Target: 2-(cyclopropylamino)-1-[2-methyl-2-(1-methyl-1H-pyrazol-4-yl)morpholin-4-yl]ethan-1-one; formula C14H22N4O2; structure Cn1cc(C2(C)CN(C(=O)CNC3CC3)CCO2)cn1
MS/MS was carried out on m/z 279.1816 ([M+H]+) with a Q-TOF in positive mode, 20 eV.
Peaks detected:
peak_mz:
100.076 121.077 123.092 136.088 137.095 139.086 141.103 147.092 153.102 164.119 182.129 190.099 194.128 197.128 261.171 279.181
intensity:
4 4 8 7 3 4 13 5 19 40 100 9 7 11 43 79
label:
[C5H10NO+] [C7H9N2+] [C7H11N2+] [C7H10N3+] - [C7H11N2O+] [C7H13N2O+] [C9H11N2+] [C8H13N2O+] [C9H14N3+] [C9H16N3O+] [C10H12N3O+] [C10H16N3O+] [C10H17N2O2+] [C14H21N4O+] [C14H23N4O2+]
